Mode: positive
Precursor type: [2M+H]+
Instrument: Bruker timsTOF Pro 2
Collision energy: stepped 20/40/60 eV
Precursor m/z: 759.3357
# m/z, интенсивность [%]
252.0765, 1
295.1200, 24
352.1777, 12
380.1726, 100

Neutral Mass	379.1644
Formula	C20H21N5O3
Smiles	CCC1C(=O)NCCN1C(=O)c1cccc(-c2cnc3[nH]c(=O)n(C)c3c2)c1
